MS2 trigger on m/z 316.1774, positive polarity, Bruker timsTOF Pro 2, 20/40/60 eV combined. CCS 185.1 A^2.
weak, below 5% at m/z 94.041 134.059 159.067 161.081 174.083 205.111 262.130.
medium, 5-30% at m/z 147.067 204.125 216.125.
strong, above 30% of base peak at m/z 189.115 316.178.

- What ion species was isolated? [M+H]+
- Which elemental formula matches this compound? C16H21N5O2
- Translate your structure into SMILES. Nc1nc(C2CCCC2)ncc1-c1noc(COCC2CC2)n1
